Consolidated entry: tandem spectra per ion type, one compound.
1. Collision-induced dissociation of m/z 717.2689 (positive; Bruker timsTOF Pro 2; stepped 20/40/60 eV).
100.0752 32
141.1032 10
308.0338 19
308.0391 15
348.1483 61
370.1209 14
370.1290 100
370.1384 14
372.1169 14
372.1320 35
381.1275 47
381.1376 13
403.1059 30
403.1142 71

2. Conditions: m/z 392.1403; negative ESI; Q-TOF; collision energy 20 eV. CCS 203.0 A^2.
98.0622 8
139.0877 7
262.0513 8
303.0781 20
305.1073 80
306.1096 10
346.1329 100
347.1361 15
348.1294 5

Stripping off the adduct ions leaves 347.1398 from 717.2689 as [2M+Na]+; 347.1421 from 392.1403 as [M+HCOO]-.
{"formula": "C18H22ClN3O2", "fragments": "from the [M+HCOO]- precursor, 346.1329 C18H21ClN3O2-; 139.0877 C7H11N2O-; 98.0622 C5H8NO-", "smiles": "Cc1noc(C(C)C)c1NC(=O)NC1CC(c2ccc(Cl)cc2)C1"}
